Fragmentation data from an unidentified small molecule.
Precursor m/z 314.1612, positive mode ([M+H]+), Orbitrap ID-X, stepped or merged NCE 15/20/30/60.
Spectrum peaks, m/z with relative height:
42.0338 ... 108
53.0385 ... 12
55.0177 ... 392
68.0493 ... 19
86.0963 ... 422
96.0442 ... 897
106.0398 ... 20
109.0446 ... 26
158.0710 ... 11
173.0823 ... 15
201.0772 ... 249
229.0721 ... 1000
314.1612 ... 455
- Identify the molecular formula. C16H19N5O2
- Connectivity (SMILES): Cc1nc(-c2ncccn2)[nH]c(=O)c1CC(=O)N1CCC(C)C1
